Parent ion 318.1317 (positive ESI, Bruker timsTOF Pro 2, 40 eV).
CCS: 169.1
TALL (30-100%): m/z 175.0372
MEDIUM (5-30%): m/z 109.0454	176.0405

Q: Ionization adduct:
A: [M+H]+
Q: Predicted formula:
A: C15H18F3NO3
Q: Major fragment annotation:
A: 175.0372 C8H6F3O+
Q: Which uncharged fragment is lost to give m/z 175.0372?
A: C7H13NO2
Q: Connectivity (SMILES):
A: FC(F)(F)Oc1ccc(CN2CCOCC23CCOC3)cc1
Q: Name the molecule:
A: 6-{[4-(trifluoromethoxy)phenyl]methyl}-2,9-dioxa-6-azaspiro[4.5]decane
